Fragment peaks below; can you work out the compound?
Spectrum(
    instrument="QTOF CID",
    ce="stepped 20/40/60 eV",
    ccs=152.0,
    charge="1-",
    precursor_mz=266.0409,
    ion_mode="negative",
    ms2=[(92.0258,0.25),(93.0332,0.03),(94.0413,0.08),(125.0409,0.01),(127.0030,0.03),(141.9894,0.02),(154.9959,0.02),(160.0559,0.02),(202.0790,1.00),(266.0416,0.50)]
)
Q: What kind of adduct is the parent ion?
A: [M-H]-
Q: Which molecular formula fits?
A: C11H10FN3O2S
Q: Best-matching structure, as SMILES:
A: c1(S(=O)(=O)Nc2ncccn2)cccc(F)c1C
